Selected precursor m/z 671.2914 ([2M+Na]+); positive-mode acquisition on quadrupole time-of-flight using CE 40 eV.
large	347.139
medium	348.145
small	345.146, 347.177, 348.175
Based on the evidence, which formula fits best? C16H24N2O3S.
